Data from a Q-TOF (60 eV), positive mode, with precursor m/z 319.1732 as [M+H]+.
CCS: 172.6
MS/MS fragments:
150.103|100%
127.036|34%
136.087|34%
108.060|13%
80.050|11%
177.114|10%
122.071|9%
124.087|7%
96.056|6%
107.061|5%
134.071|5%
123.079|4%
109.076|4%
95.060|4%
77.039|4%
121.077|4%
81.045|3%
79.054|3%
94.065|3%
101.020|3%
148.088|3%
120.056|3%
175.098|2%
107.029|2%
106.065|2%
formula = C17H20F2N4
smiles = c1(F)cccc(F)c1CN1CCN(c2cc(C3CC3)n[nH]2)CC1
